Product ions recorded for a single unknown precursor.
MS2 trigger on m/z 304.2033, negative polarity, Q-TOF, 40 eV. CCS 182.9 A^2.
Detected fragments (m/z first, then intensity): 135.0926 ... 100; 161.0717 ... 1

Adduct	[M-H]-
Formula	C17H27N3O2
Smiles	COC1(C)CC(NC(=O)Nc2c(C)cc(C)nc2C)C1(C)C
